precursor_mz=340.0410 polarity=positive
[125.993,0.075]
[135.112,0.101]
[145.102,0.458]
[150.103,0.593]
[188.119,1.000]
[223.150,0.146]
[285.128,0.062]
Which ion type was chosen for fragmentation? [M+H]+
Composition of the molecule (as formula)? C12H14BrN5O2
Which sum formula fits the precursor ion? C12H15BrN5O2+
Label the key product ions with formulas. 150.103 C8H12N3+
How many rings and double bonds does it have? 8
What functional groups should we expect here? amide, piperidine, pyrazole, aryl bromide
Canonical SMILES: c1(C2CCCCN2C(=O)c2c(Br)cnn2C)ncon1
Instrument: Bruker timsTOF Pro 2
Collision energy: 20/40/60 eV combined
Collision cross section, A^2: 182.8
